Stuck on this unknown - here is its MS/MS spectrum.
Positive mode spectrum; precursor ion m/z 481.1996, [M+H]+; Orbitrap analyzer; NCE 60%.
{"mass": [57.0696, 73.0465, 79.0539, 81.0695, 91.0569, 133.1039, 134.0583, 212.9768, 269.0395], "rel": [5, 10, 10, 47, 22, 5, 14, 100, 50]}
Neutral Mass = 480.1920
Diagnostic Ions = 57.0696 = butyl cation
Formula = C22H37BrN4OSi
Rdbe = 7
Groups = aniline nitrogen; pyrimidine; aryl bromide
Smiles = C1CC(n2cc(Br)c3cnc(NCCCC)nc32)CCC1O[Si](C)(C)C(C)(C)C
